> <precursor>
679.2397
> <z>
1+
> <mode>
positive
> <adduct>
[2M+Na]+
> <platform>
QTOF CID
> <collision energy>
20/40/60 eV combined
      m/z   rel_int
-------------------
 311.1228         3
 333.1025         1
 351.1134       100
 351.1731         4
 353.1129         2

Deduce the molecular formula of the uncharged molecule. C18H20N2O2S
